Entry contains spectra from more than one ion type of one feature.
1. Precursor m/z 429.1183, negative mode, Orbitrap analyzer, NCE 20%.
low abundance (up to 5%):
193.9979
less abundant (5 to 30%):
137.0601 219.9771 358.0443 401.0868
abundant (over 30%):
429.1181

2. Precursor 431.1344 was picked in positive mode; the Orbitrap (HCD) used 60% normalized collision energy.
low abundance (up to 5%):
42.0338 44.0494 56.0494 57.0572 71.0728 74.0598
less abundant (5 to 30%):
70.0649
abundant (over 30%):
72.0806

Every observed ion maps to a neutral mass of 430.1256 from 429.1183 as [M-H]-, 430.1271 from 431.1344 as [M+H]+.
Chemical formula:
C20H22ClF3N2O3
Formula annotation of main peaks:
from the [M+H]+ precursor, 72.0806 C4H10N+, 70.0649 C4H8N+, 44.0494 C2H6N+
What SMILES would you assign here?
CCOc1cccc(OCCN(C)C)c1C(=O)Nc1ccc(Cl)c(C(F)(F)F)c1
